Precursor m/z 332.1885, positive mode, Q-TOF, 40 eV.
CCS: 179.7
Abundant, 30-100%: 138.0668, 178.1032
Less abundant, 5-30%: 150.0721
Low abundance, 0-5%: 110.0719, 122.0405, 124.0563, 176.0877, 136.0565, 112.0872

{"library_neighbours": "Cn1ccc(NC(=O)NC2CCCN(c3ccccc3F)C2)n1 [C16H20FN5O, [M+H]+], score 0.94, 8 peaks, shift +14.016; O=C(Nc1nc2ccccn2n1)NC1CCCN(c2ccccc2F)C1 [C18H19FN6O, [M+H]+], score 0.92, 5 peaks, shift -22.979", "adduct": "[M+H]+", "formula": "C17H22FN5O", "groups": "aniline nitrogen; urea; benzene ring; piperidine; pyrazole; aryl fluoride", "smiles": "C1CC(NC(=O)Nc2cc(C)n(C)n2)CN(c2ccccc2F)C1"}
